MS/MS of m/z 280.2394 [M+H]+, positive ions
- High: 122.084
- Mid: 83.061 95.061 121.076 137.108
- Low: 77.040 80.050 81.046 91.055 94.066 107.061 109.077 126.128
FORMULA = C16H29N3O
FRAGMENTS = 137.108 C8H13N2+, 122.084 C7H10N2+, 121.076 C7H9N2+
SMILES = CC1(C)CC(O)CCN(Cc2c[nH]nc2C(C)(C)C)C1
INSTRUMENT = Bruker timsTOF Pro 2
COLLISION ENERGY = 60 eV
